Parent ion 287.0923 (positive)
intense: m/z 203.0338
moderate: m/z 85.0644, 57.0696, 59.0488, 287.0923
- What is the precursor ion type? [M+H]+
- Formula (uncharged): C16H14O5
- Identify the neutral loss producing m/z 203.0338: C5H8O
- Identify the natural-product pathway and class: Shikimates and Phenylpropanoids / Coumarins
- Propose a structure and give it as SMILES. CC1(C)OC1COc1c2ccoc2cc2oc(=O)ccc12
- Annotated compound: (+)-Oxypeucedanin
- Instrument: Orbitrap ID-X
- Energy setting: 30% (normalized)
